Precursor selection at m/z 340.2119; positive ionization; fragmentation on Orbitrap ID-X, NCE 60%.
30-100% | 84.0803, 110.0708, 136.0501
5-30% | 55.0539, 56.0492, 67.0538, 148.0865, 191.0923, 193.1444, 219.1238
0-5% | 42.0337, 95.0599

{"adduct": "[M+H]+", "formula": "C19H25N5O", "fragments": "219.1238 C11H15N4O+; 193.1444 C10H17N4+; 148.0865 C8H10N3+; 110.0708 C5H8N3+; 84.0803 C5H10N+; 67.0538 C5H7+; 56.0492 C3H6N+; 55.0539 C4H7+", "diagnostic_ions": "84.0803 = tetrahydropyridinium (piperidine type)", "name": "N-(3,4-Dimethylphenyl)-4-[(6-methylpyrimidin-4-yl)amino]piperidine-1-carboxamide", "smiles": "Cc1cc(NC2CCN(C(=O)Nc3ccc(C)c(C)c3)CC2)ncn1"}
